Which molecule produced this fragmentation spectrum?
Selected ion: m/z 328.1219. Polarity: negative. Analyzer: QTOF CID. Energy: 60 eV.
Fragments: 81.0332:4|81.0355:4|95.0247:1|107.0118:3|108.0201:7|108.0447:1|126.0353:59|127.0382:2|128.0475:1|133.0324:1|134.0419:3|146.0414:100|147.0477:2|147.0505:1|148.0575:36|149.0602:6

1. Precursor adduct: [M-H]-
2. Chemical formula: C16H16FN5O2
3. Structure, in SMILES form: CNC(=O)Cn1cc(NC(=O)Cc2c[nH]c3cc(F)ccc23)cn1
